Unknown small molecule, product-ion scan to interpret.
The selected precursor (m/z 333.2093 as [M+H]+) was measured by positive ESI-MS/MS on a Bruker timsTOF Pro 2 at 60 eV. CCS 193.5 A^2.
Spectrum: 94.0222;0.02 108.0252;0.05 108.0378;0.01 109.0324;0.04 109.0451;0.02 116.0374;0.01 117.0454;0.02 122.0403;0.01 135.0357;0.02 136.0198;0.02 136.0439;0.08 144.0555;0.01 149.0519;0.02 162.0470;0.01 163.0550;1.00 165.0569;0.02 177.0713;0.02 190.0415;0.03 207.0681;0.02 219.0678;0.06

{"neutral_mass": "332.2012", "precursor_ion": "C18H26FN4O+", "fragments": "219.0678 C10H8FN4O+, 190.0415 C9H5FN3O+", "formula": "C18H25FN4O", "rdbe": "8", "groups": "amide; benzene ring; aryl fluoride", "smiles": "CC(C)CN(CC(C)(C)C)C(=O)c1ccc(-n2cncn2)c(F)c1"}
